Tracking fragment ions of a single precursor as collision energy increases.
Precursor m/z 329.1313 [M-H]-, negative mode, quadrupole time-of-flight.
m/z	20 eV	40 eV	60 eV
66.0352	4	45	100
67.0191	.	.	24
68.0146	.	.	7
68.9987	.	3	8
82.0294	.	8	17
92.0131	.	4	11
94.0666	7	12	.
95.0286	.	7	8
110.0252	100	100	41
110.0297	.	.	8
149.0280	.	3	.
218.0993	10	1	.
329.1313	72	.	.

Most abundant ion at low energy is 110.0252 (C5H4NO2-); at high energy it is 66.0352 (C4H4N-).
Fragments	218.0993 C13H13FNO-; 110.0252 C5H4NO2-; 94.0666 C6H8N-; 92.0131 C5H2NO-; 82.0294 C4H4NO-; 67.0191 C4H3O-; 66.0352 C4H4N-
Formula	C18H19FN2O3
Smiles	C1CCCC1C(NC(=O)c1ccc(C(N)=O)o1)c1ccc(F)cc1
